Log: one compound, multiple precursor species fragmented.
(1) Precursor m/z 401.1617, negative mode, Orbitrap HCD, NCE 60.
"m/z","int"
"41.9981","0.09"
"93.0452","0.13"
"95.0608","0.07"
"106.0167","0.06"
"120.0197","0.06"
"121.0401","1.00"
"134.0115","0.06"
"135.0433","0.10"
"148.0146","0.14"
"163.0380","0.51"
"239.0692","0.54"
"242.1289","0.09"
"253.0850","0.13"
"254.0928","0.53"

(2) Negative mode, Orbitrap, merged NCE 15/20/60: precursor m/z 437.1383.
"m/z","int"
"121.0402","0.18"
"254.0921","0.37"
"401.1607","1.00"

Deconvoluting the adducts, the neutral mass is 402.1690 from 401.1617 as [M-H]-, 402.1689 from 437.1383 as [M+Cl]-.
Formula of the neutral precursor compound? C23H22N4O3
Major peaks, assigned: from the [M-H]- precursor, 254.0928 C14H12N3O2-, 163.0380 C7H5N3O2-, 135.0433 C6H5N3O-, 41.9981 CNO-
Suggested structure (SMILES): CC(NC(=O)c1cn(C)c2c(=O)n(Cc3ccccc3)c(=O)[nH]c12)c1ccccc1
